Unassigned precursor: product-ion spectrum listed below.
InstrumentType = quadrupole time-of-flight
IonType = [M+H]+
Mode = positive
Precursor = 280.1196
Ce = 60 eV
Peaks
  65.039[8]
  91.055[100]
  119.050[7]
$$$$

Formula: C15H13N5O
Smiles: Cc1ccccc1C(=O)Nc1cnn(-c2ncccn2)c1
